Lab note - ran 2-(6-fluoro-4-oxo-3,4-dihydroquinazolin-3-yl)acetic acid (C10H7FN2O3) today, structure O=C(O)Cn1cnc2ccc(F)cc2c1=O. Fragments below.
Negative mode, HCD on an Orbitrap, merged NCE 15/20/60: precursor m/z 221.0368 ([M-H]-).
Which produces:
# mass/charge|relative abundance|Ion
41.9982|0.08|CNO-
95.0297|0.08|
149.0517|0.03|C8H6FN2-
177.0464|1.00|C9H6FN2O-
221.0363|0.06|C10H6FN2O3-
